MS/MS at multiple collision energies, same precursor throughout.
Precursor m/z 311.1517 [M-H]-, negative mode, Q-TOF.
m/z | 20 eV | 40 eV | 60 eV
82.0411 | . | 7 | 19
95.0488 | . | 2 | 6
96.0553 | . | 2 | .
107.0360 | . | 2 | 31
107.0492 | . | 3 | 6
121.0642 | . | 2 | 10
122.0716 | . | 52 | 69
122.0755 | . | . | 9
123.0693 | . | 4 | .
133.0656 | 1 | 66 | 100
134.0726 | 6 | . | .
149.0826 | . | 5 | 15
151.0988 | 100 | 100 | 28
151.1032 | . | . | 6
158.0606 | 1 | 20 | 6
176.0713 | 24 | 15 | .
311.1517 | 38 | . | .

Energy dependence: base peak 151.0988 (C7H11N4-) at low CE -> 133.0656 (C9H9O-) at high CE.
1. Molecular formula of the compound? C17H20N4O2
2. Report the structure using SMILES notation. Cc1nc(C2CCCN2C(=O)C2COc3ccccc3C2)n[nH]1
